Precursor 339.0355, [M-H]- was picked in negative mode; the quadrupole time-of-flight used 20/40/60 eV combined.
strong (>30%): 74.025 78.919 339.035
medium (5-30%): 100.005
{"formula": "C14H17BrN2O3", "diagnostic_ions": "78.919 = bromide, 74.025 = glycinate", "groups": "carboxylic acid, amide, tertiary amine, benzene ring, pyrrolidine, aryl bromide", "smiles": "O=C(O)CNC(=O)C(c1cccc(Br)c1)N1CCCC1", "name": "2-[2-(3-bromophenyl)-2-(pyrrolidin-1-yl)acetamido]acetic acid"}
